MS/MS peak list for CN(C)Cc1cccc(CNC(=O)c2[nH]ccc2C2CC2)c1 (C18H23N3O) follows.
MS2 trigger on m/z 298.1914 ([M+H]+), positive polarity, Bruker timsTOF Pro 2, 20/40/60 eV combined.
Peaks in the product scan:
105.0704:61 106.0665:38 120.0814:46 165.1392:35 196.0831:33 224.1080:100 253.1345:43 298.1921:81
Ion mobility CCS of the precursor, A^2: 171.2
